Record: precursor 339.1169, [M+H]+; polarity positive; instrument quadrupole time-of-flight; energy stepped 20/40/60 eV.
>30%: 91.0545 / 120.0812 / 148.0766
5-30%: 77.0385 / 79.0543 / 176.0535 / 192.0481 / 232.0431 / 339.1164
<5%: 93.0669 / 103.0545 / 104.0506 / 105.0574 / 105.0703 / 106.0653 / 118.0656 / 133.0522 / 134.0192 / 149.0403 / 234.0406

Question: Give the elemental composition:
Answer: C19H18N2O2S
Question: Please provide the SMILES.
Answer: C(=O)(Cn1c(-c2ccc(C)cc2)csc1=O)N(C)c1ccccc1
